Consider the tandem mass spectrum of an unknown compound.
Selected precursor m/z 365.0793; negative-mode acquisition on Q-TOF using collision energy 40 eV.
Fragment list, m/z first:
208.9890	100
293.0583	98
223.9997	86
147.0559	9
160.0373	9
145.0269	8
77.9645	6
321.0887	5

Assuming [M-H]-, what neutral mass results? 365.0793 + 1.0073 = 366.0866 Da.
Against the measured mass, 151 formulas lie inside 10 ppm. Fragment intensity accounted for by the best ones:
C16H15FN2O7 +0.7 ppm, 98%
C14H17F3N2O4S +1.3 ppm, 100%
C17H19FN2O2S2 -1.7 ppm, 100%
C12H14N8O4S +1.9 ppm, 100%
C10H19N6O5PS -2.6 ppm, 100%
Coverage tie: C14H17F3N2O4S and C12H14N8O4S. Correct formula C14H17F3N2O4S, mass error +1.3 ppm, RDBE 6.
Proposed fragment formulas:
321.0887 C13H16F3N2O2S-, loss of carbon dioxide (CO2)
293.0583 C11H12F3N2O2S-, loss of C3H4O2
223.9997 C7H5F3NO2S-, loss of C7H11NO2
208.9890 C7H4F3O2S-, loss of C7H12N2O2
145.0269 C7H4F3-, loss of C7H12N2O4S
77.9645 NO2S-, loss of C14H16F3NO2
Which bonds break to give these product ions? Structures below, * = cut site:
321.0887 *CCN1CCN(S(=O)(=O)c2cccc(C(F)(F)F)c2)CC1
293.0583 *N1CCN(S(=O)(=O)c2cccc(C(F)(F)F)c2)CC1
223.9997 *N(*)S(=O)(=O)c1cccc(C(F)(F)F)c1
208.9890 *S(=O)(=O)c1cccc(C(F)(F)F)c1
Identified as O=C(O)CCN1CCN(S(=O)(=O)c2cccc(C(F)(F)F)c2)CC1 (molecular formula C14H17F3N2O4S).
